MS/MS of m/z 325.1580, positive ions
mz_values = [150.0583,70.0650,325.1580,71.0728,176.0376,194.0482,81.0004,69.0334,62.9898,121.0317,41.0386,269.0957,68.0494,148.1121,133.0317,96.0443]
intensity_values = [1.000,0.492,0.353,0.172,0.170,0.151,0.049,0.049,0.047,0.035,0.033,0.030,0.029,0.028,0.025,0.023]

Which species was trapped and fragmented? [M+H]+
Formula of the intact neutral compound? C16H24N2O3S
Assign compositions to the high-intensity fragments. 176.0376 C6H10NO3S+; 150.0583 C5H12NO2S+; 121.0317 C4H9O2S+; 81.0004 CH5O2S+; 71.0728 C4H9N+; 70.0650 C4H8N+; 69.0334 C4H5O+; 62.9898 CH3OS+
Class-specific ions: 70.0650 = pyrrolinium (proline/pyrrolidine immonium)
Annotated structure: CC(C)(C)c1ccc(NC(=O)N2CCC(S(C)(=O)=O)C2)cc1
Which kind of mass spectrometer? Orbitrap ID-X, MSn scans merged into one pseudo-MS2
CE: NCE 20/30/40/60 merged
